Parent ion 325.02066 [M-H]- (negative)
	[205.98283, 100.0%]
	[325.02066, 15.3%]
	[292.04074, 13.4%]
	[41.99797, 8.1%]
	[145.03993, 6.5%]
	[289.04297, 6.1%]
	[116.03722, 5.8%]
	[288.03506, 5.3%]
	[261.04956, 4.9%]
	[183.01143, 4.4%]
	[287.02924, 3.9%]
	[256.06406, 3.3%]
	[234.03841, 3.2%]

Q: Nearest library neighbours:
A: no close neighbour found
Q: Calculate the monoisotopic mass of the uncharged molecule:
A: 326.0281
Q: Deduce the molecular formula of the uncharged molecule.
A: C17H11ClN2OS
Q: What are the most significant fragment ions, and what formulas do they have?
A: 289.04297 C17H9N2OS-, 261.04956 C16H9N2S-, 41.99797 CNO-
Q: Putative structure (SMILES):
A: c1ccc2c(=O)nc(Cc3csc4ccc(Cl)cc34)[nH]c2c1
Q: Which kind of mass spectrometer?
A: Orbitrap ID-X
Q: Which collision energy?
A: NCE 60
